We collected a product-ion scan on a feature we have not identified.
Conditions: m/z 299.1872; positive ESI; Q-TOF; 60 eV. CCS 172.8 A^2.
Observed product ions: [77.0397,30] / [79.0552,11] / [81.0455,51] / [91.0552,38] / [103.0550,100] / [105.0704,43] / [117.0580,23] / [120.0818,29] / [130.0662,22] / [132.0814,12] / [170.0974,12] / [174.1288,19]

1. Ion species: [M+H]+
2. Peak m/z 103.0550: C8H7+
3. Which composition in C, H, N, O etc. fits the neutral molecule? C17H22N4O
4. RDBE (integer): 9
5. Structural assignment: O=C(Cc1ccn[nH]1)NC(CN1CCCC1)c1ccccc1
